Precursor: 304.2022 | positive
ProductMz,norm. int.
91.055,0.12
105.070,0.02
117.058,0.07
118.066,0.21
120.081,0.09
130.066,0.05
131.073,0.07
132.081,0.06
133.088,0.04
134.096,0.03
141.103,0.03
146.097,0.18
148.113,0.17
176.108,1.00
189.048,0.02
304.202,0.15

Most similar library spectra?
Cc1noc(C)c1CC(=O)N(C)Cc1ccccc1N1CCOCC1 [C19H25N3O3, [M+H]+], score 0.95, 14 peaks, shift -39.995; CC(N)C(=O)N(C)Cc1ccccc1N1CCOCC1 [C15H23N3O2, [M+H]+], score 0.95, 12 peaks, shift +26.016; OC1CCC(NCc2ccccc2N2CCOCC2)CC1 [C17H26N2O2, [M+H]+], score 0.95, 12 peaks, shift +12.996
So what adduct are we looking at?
[M+H]+
Monoisotopic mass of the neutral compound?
303.1947
Candidate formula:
C17H25N3O2
Unsaturation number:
7
Give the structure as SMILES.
CN(Cc1ccccc1N1CCOCC1)C(=O)NCC1CC1
MS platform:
Bruker timsTOF Pro 2
Collision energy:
20/40/60 eV combined
Collision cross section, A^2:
172.6
